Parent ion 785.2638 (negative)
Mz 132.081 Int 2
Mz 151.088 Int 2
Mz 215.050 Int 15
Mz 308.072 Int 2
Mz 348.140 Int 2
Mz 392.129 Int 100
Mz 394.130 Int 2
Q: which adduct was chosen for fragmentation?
[2M-H]-
What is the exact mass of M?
393.1358
Anyone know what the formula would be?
C18H23N3O5S
Identify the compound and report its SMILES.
C1COCCC1n1cc(S(=O)(=O)Nc2ccc(CC(C)C(=O)O)cc2)cn1
Proposed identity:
2-methyl-3-{4-[1-(oxan-4-yl)-1H-pyrazole-4-sulfonamido]phenyl}propanoic acid
MS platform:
Bruker timsTOF Pro 2
Collision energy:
60 eV
Collision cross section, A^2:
255.2
